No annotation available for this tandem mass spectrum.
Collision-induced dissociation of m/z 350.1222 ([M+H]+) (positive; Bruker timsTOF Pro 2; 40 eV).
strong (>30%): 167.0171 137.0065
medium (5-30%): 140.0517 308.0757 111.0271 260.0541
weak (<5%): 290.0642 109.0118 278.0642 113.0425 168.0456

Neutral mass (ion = [M+H]+): 350.1222 - 1.0073 = 349.1149 Da.
Of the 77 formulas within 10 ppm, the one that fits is C18H20FNO3S (+0.4 ppm, RDBE 9).
Explaining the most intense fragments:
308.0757 C15H15FNO3S+, loss of propene (C3H6)
290.0642 C15H13FNO2S+, loss of C3H8O
260.0541 C14H11FNOS+, loss of C4H10O2
140.0517 C7H10NS+, loss of C11H11FO3
Annotated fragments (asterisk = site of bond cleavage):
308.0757 *N(C(=O)c1cc2c(s1)CCOC2)c1ccc(OC)c(F)c1
290.0642 *c1cc(C(=O)N(c2ccc(OC)c(F)c2)C(C)C)sc1*
So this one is N-(3-fluoro-4-methoxyphenyl)-N-(propan-2-yl)-4H,6H,7H-thieno[3,2-c]pyran-2-carboxamide, C18H20FNO3S, with SMILES COc1ccc(N(C(=O)c2cc3c(s2)CCOC3)C(C)C)cc1F.
